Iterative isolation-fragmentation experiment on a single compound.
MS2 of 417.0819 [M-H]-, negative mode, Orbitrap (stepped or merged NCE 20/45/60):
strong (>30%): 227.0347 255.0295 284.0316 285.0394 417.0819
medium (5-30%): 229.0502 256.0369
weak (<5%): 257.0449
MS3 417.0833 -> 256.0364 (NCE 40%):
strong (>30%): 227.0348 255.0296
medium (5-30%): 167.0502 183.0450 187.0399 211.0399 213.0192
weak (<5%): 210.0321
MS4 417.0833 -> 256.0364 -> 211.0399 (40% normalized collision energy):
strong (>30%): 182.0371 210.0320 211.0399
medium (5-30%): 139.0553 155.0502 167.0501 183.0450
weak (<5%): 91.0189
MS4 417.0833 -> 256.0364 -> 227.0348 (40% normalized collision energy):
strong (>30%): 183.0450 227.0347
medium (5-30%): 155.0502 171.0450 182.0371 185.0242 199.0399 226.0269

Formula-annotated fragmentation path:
C20H17O10- -(C6H9O5)-> C14H8O5- -(CHO2)-> C13H7O3-
C20H17O10- -(C6H9O5)-> C14H8O5- -(CHO)-> C13H7O4-
FORMULA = C20H18O10
CLASS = Phenylpropanoids and polyketides > Flavonoids > Flavonoid glycosides
NP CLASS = Shikimates and Phenylpropanoids; Flavonoids; Flavonols
SMILES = c1cc(O)ccc1-c1oc2cc(O)cc(O)c2c(=O)c1OC1OC(CO)C(O)C1O
NAME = Juglanin
REPORTED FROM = Rosa gallica, Polygonum aviculare, Phlebodium decumanum, Rosa rugosa, among others
